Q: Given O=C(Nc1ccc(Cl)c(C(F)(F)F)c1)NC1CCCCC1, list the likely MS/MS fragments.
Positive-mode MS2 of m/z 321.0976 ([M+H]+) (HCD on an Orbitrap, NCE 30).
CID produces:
55.054:8 83.085:19 143.005:2 196.013:33 219.013:13 237.024:4 239.019:100 303.085:3 321.097:39
